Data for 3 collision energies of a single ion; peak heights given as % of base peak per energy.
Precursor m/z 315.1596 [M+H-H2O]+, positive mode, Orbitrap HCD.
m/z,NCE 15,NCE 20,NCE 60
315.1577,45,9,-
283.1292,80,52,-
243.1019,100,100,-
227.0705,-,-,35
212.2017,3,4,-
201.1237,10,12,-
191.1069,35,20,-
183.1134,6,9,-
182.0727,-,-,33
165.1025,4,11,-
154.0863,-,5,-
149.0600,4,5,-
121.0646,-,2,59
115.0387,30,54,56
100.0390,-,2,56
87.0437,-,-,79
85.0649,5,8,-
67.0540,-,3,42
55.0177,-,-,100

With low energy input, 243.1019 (C15H15O3+) is the prominent product ion; with high energy input, 55.0177 (C3H3O+) is.
1. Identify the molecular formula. C19H24O5
2. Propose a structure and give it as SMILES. Cc1cc(O)cc(Oc2cc(C)c(CC(O)C(C)(C)O)c(O)c2)c1
